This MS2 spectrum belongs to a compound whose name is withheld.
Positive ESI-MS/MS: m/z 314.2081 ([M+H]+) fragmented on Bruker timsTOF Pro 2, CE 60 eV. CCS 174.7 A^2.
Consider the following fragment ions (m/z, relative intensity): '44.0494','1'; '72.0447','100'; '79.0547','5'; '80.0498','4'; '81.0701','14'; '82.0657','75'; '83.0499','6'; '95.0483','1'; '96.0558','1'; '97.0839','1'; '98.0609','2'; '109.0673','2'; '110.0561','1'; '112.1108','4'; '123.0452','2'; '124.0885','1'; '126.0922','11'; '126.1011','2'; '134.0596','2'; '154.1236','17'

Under [M+H]+, neutral M equals 314.2081 - 1.0073 = 313.2008 Da.
Taking C15H27N3O4 from the 15 candidates at 10 ppm (+2.1 ppm error, RDBE 4).
Peak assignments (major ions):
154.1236 C9H16NO+, loss of C6H12N2O3
126.0922 C7H12NO+, loss of C8H16N2O3
83.0499 C5H7O+, loss of C10H21N3O3
82.0657 C5H8N+, loss of C10H20N2O4
81.0701 C6H9+, loss of C9H19N3O4
79.0547 C6H7+, loss of C9H21N3O4
72.0447 C3H6NO+, loss of C12H22N2O3
For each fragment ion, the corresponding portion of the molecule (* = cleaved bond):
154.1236 *CCC(CC*)CC(=O)N(C)C
82.0657 *C1CCN(*)CC1
72.0447 *C(=O)N(C)C
We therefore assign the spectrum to CN(C)C(=O)CC1CCN(C(=O)NCC2COCCO2)CC1, a compound of formula C15H27N3O4.
